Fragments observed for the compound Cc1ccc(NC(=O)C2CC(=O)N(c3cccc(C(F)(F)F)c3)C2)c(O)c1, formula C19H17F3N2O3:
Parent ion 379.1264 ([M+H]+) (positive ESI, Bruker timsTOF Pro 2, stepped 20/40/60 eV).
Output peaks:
<peak mz="124.076" i="13"/>,
<peak mz="127.036" i="8"/>,
<peak mz="146.061" i="7"/>,
<peak mz="160.076" i="7"/>,
<peak mz="174.053" i="100"/>,
<peak mz="188.071" i="18"/>,
<peak mz="206.082" i="45"/>,
<peak mz="379.127" i="11"/>
Ion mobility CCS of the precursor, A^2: 192.8
